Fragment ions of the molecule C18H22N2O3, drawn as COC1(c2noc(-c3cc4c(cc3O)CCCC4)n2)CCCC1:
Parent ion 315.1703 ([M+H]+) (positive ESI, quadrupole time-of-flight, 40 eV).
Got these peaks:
strong (>30%): 175.076
medium (5-30%): 67.055 99.081 109.076 174.092 240.138
weak (<5%): 91.055 92.050 119.086 147.081 174.068
CCS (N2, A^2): 178.5
